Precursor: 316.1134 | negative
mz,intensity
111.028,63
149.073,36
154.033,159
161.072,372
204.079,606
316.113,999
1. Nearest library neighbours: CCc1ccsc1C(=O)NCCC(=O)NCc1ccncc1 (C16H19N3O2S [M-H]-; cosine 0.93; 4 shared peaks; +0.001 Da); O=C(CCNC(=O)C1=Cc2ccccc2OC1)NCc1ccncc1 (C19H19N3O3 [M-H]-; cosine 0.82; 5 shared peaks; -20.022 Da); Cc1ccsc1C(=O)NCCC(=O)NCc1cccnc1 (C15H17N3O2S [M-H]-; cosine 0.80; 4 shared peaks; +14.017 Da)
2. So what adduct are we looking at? [M-H]-
3. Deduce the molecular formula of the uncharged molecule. C16H19N3O2S
4. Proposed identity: 3-[(3-ethylthiophen-2-yl)formamido]-N-[(pyridin-3-yl)methyl]propanamide
5. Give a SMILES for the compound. CCc1ccsc1C(=O)NCCC(=O)NCc1cccnc1
6. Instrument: Bruker timsTOF Pro 2
7. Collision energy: 20 eV
8. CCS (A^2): 174.6
